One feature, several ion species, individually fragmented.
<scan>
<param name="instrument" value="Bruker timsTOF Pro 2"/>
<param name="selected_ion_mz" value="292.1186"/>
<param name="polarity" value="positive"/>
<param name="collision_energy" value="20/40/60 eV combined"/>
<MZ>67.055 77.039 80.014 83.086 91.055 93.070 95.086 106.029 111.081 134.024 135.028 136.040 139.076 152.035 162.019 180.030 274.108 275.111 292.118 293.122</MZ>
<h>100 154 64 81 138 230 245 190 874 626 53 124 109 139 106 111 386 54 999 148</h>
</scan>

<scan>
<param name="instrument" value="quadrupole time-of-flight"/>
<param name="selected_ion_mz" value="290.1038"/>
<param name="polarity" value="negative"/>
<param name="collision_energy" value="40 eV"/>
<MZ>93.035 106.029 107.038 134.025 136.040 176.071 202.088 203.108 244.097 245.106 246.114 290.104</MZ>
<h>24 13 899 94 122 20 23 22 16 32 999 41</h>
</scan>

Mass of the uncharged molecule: 291.1113 from 292.1186 as [M+H]+, 291.1111 from 290.1038 as [M-H]-.
FORMULA	C15H17NO5
FRAGMENTS	from the [M-H]- precursor, 246.114 C14H16NO3-, 245.106 C14H15NO3-, 136.040 C7H6NO2-, 134.025 C7H4NO2-, 107.038 C6H5NO-
SMILES	CC1(C(=O)Nc2ccc(O)c(C(=O)O)c2)CC2CCC1O2
NAME	2-hydroxy-5-{2-methyl-7-oxabicyclo[2.2.1]heptane-2-amido}benzoic acid
